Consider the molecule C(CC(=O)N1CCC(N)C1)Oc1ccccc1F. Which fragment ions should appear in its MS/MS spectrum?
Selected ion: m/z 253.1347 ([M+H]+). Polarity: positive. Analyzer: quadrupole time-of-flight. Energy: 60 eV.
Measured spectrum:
70.066	0.08 [C4H8N+];
74.016	0.14;
75.024	0.25;
77.039	0.31;
85.040	0.09 [C3H5N2O+];
92.026	0.02 [C6H4O+];
95.030	1.00 [C6H4F+];
95.061	0.03;
97.045	0.45 [C6H6F+];
109.045	0.02 [C7H6F+];
123.036	0.04;
125.041	0.11 [C7H6FO+]
Ion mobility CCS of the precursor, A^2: 155.8
